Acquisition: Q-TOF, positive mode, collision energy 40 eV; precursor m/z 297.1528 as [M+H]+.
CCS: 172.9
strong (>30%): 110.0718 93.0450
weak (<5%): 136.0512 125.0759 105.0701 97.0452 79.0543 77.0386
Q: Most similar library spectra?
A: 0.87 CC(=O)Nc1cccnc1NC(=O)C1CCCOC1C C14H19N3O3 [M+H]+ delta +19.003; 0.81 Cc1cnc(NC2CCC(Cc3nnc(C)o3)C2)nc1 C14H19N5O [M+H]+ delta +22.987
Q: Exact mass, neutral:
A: 296.1449
Q: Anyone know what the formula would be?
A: C14H18F2N4O
Q: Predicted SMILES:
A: O=C(NCc1cnccn1)NC1CCC2(CC1)CC2(F)F
